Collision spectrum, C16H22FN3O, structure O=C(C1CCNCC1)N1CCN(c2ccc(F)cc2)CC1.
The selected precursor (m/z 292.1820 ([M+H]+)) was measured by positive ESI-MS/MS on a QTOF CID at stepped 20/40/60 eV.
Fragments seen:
84.081 = 0.18 = C5H10N+
94.065 = 0.08 = C6H8N+
112.076 = 0.51 = C6H10NO+
138.072 = 0.10 = C8H9FN+
181.114 = 0.44 = C10H14FN2+
292.182 = 1.00 = C16H23FN3O+
Ion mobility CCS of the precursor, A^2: 176.0
